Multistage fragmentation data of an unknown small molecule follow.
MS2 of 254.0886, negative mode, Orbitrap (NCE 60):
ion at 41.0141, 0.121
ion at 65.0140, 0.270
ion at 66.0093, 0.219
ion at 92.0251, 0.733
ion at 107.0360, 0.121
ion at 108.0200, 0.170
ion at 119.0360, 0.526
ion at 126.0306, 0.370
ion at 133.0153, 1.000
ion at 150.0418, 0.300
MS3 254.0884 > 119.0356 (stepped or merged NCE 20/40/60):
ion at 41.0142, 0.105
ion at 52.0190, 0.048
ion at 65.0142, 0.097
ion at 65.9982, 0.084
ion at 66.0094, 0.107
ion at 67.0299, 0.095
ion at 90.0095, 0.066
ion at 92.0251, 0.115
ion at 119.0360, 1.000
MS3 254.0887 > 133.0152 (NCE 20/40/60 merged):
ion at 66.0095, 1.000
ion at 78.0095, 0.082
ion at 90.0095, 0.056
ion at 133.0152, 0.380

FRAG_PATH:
C9H12N5O4- -(C4H11NO3)-> C5HN4O-
{"adduct": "[M-H]-", "formula": "C9H13N5O4", "np_class": "Alkaloids / Pseudoalkaloids / pteridine alkaloids", "smiles": "c1(=O)nc(N)[nH]c2c1ncn2COC(CO)CO", "name": "Ganciclovir"}
